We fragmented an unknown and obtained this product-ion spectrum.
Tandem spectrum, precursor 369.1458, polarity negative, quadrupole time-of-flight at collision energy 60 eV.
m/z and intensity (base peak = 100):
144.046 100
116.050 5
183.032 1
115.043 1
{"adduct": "[M-H]-", "formula": "C20H22N2O5", "smiles": "O=C(OCC(=O)N1CCOC2CCCCC21)c1cc2ccccc2c(=O)[nH]1"}
